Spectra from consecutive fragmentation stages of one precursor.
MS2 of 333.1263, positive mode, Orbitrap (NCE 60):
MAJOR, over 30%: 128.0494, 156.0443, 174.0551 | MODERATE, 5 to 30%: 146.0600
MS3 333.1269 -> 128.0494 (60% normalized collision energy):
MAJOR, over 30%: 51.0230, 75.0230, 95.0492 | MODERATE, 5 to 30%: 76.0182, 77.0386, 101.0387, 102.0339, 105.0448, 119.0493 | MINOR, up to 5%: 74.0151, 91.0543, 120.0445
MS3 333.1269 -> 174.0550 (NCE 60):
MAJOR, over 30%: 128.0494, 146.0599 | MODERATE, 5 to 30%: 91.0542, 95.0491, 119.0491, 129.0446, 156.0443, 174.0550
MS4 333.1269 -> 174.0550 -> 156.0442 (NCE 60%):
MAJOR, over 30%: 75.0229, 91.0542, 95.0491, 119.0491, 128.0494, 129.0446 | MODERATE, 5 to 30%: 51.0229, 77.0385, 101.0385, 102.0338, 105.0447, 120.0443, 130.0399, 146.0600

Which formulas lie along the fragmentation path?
C17H21N2O3S+ -(C8H15NO3S)-> C9H6N+
What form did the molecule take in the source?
[M+H]+
Formula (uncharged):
C17H20N2O3S
Structure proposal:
CS(=O)(=O)C1CCCN(C(=O)c2cccc3cccnc23)CC1
